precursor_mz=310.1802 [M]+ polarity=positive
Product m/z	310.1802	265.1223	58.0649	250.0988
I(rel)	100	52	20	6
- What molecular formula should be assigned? C20H24NO2+
- Resolved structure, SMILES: COc1cc2c3c(c1OC)-c1ccccc1CC3[N+](C)(C)CC2
- Proposed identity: N-Methylnuciferine
- MS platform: Orbitrap ID-X
- CE: NCE 20%
